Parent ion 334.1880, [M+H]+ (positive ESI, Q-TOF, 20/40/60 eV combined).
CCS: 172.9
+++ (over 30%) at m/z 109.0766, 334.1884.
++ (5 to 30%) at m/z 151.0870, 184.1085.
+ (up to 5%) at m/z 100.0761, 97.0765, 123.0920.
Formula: C16H23N5O3
Groups: amide; morpholine; pyrazole
Smiles: O=C(CCc1cnn(C)c1C)N1CC(C)OC(c2nc(C)no2)C1
